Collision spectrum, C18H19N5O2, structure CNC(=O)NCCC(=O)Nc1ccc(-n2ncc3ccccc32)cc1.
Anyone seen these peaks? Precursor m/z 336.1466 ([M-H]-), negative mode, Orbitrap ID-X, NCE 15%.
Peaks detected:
Mass	Int. (%)
127.0508	18
208.0875	6
262.0984	9
279.1250	100
336.1475	6
